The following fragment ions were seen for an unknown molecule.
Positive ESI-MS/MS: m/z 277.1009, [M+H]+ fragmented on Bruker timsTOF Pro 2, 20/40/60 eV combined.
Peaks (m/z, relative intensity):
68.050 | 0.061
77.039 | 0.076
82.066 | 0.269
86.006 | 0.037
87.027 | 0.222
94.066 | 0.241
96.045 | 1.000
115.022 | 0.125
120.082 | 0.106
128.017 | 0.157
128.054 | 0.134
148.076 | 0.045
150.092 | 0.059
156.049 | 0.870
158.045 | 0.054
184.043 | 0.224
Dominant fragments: 184.043 C8H10NO2S+, 156.049 C7H10NOS+, 96.045 C5H6NO+, 94.066 C6H8N+, 87.027 C4H7S+
What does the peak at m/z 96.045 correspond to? C5H6NO+
To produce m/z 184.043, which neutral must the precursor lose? C6H7N
Diagnostic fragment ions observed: 77.039 = phenyl
What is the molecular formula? C14H16N2O2S
Which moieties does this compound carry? amide, thioether, benzene ring
What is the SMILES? Cc1cc(CSC(C)C(=O)Nc2ccccc2)on1
